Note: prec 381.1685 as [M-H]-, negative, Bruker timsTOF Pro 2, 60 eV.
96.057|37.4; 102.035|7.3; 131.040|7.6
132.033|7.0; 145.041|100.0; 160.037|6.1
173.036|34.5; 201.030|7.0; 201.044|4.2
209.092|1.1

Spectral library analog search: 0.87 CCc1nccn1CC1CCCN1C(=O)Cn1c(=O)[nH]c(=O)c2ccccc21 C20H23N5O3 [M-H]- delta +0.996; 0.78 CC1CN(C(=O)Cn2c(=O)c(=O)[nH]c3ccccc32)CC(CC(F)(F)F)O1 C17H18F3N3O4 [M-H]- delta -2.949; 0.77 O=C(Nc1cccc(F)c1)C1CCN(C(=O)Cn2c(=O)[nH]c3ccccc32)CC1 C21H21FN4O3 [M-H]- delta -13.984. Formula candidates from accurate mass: C10H24FN10O3P (+0.9 ppm), C19H22N6O3 (+1.1 ppm), C14H25F3N6OS (-1.3 ppm), C16H28F6OS (-1.9 ppm), C11H26N8O5S (+2.9 ppm); 85 CHNOPSFCl formulas within 10 ppm. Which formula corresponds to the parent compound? C19H22N6O3. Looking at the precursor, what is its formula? C19H21N6O3-. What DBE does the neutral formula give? 12. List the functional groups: amide; benzene ring; pyrrolidine; pyrimidine. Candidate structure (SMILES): Cc1nc(C)n(CC2CCCN2C(=O)Cn2c(=O)[nH]c(=O)c3ccccc32)n1.
